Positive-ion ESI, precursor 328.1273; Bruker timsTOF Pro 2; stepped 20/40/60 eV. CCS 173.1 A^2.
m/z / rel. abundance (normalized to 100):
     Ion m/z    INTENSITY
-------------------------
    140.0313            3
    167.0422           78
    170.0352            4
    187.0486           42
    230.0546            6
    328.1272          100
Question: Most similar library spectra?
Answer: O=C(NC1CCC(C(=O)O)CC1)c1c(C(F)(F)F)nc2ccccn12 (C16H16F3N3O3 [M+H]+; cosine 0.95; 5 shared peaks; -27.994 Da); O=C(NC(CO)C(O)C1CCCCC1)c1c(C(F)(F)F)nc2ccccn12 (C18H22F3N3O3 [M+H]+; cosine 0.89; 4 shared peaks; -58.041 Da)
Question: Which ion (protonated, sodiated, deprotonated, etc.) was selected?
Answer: [M+H]+
Question: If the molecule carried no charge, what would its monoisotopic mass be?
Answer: 327.1195
Question: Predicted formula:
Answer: C15H16F3N3O2
Question: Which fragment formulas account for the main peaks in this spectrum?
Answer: 230.0546 C9H7F3N3O+, 187.0486 C8H6F3N2+, 170.0352 C9H4N3O+
Question: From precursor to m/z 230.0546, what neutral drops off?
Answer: C6H10O
Question: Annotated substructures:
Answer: amide; alcohol; pyridine; imidazole; trifluoromethyl
Question: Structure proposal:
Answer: c1ccc2nc(C(F)(F)F)c(C(=O)NC3CCC(O)CC3)n2c1
